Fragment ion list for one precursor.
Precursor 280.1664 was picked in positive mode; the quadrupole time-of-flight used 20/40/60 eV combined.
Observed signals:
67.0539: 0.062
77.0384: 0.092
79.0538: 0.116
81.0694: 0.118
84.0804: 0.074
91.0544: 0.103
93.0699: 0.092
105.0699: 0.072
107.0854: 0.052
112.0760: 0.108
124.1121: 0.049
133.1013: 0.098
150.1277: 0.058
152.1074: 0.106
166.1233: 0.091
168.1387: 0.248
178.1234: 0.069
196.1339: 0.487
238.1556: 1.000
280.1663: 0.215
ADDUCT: [M+H]+
PRECURSOR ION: C14H22N3O3+
FORMULA: C14H21N3O3
SMILES: Cc1nc(C(=O)N2CCCC(C3CCOCC3)C2)no1
